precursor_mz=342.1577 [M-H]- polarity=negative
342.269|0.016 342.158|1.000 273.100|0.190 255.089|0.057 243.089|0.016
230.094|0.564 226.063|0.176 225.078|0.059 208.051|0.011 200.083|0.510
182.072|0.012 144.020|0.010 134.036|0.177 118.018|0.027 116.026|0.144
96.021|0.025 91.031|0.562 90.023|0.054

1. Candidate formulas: C14H30FNO3S2 (-0.4 ppm), C10H27ClN7O2P (-0.8 ppm), C17H21N5O3 (+1.6 ppm), C9H26ClN9OS (-5.8 ppm), C12H27FN3O5P (-6.6 ppm); 42 CHNOPSFCl formulas within 10 ppm
2. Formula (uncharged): C17H21N5O3
3. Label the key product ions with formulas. 273.100 C13H13N4O3-; 230.094 C12H12N3O2-; 200.083 C11H10N3O-; 134.036 C6H4N3O-; 91.031 C5H3N2-
4. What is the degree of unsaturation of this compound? 10
5. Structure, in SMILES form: CC(C)c1noc(C(NC(=O)c2cc(C#N)c[nH]2)C2CCOCC2)n1
6. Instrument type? Bruker timsTOF Pro 2
7. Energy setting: 20/40/60 eV combined
8. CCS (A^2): 193.2
